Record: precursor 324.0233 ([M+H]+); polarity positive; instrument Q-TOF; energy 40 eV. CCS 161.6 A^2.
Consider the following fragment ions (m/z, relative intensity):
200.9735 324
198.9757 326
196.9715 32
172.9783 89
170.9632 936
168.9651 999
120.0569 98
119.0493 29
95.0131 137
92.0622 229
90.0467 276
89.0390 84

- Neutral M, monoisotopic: 323.0157
- Suggest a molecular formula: C14H14BrNO3
- Fragment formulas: 198.9757 C8H8BrO+, 168.9651 C7H6Br+, 90.0467 C7H6+
- Notes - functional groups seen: amide, methoxy, benzene ring, furan, aryl bromide
- Please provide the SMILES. COc1ccc(Br)cc1CN(C)C(=O)c1ccco1
